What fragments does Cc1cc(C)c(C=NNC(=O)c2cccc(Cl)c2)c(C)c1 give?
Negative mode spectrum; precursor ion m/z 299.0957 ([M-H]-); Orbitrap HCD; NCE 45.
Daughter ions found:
S [> 30 %]: m/z 41.998 [CNO-] / 135.995 [C7H3ClN-]
M [5–30 %]: m/z 154.006 [C7H5ClNO-] / 159.081 / 253.078 / 299.095 [C17H16ClN2O-]
W [≤ 5 %]: m/z 144.081 [C10H10N-]
